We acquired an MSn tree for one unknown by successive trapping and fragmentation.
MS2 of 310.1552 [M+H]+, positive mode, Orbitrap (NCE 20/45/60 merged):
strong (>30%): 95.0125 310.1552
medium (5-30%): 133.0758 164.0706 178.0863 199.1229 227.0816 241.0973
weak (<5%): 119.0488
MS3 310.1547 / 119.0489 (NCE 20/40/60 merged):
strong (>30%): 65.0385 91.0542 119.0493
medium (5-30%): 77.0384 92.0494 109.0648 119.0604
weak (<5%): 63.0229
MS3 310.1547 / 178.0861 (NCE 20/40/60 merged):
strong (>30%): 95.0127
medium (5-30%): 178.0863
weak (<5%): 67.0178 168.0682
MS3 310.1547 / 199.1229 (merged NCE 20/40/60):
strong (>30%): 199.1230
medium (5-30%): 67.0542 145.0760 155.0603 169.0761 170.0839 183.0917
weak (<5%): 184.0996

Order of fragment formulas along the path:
C18H20N3O2+, minus C8H8N2 gives C10H12NO2+
C18H20N3O2+, minus C5H5NO2 gives C13H15N2+
Formula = C18H19N3O2
Smiles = Cn1c(C2CCCCN2C(=O)c2ccco2)nc2ccccc21
